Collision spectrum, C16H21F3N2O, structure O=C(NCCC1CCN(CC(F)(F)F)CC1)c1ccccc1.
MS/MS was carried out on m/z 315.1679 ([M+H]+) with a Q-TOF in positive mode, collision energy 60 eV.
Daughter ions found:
strong (>30%): 77.039 [C6H5+] 105.034 [C7H5O+]
medium (5-30%): 92.031 [C3H4F2N+] 112.037 [C3H5F3N+]
weak (<5%): 110.021 [C3H3F3N+] 138.054 [C5H7F3N+]
